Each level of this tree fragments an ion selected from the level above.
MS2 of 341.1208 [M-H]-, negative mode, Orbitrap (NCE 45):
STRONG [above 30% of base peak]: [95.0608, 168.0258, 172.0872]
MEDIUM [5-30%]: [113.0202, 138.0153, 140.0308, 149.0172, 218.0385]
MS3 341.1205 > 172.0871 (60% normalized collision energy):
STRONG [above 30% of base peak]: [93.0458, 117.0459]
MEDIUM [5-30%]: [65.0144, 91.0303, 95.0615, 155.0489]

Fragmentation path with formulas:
C18H15F2N4O- -(C8H5F2NO)-> C10H10N3-
1. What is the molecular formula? C18H16F2N4O
2. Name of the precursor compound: N-[(3,5-DIFLUOROPHENYL)METHYL]-6-(3,5-DIMETHYL-1H-PYRAZOL-1-YL)PYRIDINE-3-CARBOXAMIDE
3. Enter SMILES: Cc1cc(C)n(-c2ccc(C(=O)NCc3cc(F)cc(F)c3)cn2)n1
